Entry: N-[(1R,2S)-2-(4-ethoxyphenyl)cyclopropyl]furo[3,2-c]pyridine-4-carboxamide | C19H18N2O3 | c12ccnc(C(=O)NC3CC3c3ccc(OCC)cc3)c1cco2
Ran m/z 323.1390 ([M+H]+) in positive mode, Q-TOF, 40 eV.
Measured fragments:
above 30% of base peak | 107.050 [C7H7O+] / 118.030 [C7H4NO+] / 133.066 [C9H9O+]
5-30% | 77.039 [C6H5+] / 105.071 [C8H9+] / 121.066 [C8H9O+] / 135.081 [C9H11O+] / 146.024 [C8H4NO2+] / 149.095
below 5% | 79.054 [C6H7+] / 90.035 [C6H4N+] / 91.055 [C7H7+] / 93.070 [C7H9+] / 103.055 [C8H7+] / 148.076 [C9H10NO+] / 161.097 [C11H13O+] / 277.097 [C17H13N2O2+]
CCS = 185.1
